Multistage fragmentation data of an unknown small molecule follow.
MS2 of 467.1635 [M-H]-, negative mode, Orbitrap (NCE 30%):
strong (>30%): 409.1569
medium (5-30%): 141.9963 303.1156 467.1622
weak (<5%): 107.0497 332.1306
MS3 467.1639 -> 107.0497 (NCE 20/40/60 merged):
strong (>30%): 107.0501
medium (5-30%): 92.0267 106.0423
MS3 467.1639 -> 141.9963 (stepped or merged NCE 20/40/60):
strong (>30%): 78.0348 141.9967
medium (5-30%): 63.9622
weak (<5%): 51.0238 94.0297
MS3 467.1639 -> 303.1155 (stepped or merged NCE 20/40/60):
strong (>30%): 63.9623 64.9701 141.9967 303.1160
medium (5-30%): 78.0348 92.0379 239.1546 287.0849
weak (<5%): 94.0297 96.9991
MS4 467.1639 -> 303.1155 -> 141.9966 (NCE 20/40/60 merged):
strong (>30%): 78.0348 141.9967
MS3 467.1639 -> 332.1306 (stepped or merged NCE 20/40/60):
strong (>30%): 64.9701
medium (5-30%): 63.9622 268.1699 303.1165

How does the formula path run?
C25H27N2O5S- -(C18H20N2O4S)-> C7H7O-
C25H27N2O5S- -(C20H23NO3)-> C5H4NO2S-
What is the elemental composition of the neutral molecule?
C25H28N2O5S
Report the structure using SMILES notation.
CC(C)(C)c1ccc(CN(Cc2cccc(OCC(=O)O)c2)S(=O)(=O)c2cccnc2)cc1
Best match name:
Evatanepag
